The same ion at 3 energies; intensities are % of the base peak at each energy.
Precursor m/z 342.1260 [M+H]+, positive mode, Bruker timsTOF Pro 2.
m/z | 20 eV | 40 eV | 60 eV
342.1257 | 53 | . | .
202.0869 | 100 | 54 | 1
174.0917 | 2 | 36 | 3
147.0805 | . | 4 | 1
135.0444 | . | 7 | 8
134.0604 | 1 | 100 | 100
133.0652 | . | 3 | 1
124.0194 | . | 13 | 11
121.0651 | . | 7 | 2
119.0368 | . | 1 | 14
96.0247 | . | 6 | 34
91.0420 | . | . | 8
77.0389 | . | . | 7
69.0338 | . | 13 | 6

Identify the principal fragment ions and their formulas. 174.0917 C11H12NO+, 134.0604 C8H8NO+, 124.0194 C6H3FNO+, 119.0368 C7H5NO+, 96.0247 C5H3FN+. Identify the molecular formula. C18H16FN3O3. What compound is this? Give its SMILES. COc1ccc(-c2nc(CCNC(=O)c3cncc(F)c3)co2)cc1.
